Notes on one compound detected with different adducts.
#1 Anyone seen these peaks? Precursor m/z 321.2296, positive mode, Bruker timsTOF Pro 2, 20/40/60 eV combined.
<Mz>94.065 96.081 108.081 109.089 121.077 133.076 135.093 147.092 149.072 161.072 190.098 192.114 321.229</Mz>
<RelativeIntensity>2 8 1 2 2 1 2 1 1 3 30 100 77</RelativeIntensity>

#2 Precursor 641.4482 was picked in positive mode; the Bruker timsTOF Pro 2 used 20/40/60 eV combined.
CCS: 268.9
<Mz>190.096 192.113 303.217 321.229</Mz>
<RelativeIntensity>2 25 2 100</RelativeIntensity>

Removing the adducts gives 320.2223 from 321.2296 as [M+H]+, 320.2205 from 641.4482 as [2M+H]+.
- Determine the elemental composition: C17H28N4O2
- Which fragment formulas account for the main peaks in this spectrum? from the [M+H]+ precursor, 192.114 C10H14N3O+, 190.098 C10H12N3O+, 161.072 C9H9N2O+, 96.081 C6H10N+
- What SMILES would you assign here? C1CC(c2nc(C(=O)NCC3CC(C)OC3C)c[nH]2)CCN1C
- State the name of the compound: N-[(2,5-dimethyloxolan-3-yl)methyl]-2-(1-methylpiperidin-4-yl)-1H-imidazole-4-carboxamide
